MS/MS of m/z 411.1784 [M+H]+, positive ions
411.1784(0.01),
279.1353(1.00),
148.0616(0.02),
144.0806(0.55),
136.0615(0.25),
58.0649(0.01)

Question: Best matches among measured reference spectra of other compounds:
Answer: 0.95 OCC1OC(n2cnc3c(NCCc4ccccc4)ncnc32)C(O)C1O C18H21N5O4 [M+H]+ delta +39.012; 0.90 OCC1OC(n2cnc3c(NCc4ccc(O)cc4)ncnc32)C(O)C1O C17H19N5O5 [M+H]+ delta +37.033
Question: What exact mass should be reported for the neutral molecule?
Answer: 410.1703
Question: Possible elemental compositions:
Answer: C11H24FN10O4P (+1.9 ppm), C20H22N6O4 (+2.1 ppm), C15H23ClN10O2 (+4.2 ppm); 70 CHNOPSFCl formulas within 5 ppm
Question: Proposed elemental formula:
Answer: C20H22N6O4
Question: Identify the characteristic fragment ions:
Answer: 136.0615 = protonated adenine
Question: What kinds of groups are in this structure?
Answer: alcohol, benzene ring, indole, imidazole, pyrimidine
Question: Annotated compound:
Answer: A2AR-agonist-1
Question: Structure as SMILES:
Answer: OCC1OC(n2cnc3c(NCCc4c[nH]c5ccccc45)ncnc32)C(O)C1O
Question: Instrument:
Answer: Orbitrap ID-X
Question: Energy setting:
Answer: NCE 30%
